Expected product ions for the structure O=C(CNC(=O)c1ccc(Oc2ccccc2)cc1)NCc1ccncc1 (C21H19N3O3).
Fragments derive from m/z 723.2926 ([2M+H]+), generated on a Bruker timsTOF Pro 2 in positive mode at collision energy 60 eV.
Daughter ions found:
pk 119.061 5, pk 121.066 12, pk 164.106 16, pk 197.059 100, pk 254.081 5, pk 286.135 7
